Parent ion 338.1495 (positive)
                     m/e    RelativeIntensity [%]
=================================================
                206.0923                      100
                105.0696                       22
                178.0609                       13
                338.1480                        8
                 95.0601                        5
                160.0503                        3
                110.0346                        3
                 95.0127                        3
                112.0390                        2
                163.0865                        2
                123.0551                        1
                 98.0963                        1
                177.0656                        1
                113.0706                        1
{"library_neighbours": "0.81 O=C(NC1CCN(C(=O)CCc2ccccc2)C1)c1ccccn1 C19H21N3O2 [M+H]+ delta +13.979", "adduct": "[M+H]+", "neutral_mass": "337.1426", "candidate_formulas": "C16H23ClF3NO (+0.6 ppm), C19H19N3O3 (-1.2 ppm), C12H24F4NO3P (-2.3 ppm), C14H22F3N3OS (-4.0 ppm); 24 CHNOPSFCl formulas within 5 ppm", "formula": "C19H19N3O3", "groups": "amide; benzene ring; pyrrolidine; furan", "smiles": "Cc1ccccc1CC(=O)N1CCC(c2noc(-c3ccco3)n2)C1", "instrument": "Orbitrap ID-X", "collision_energy": "NCE 30"}
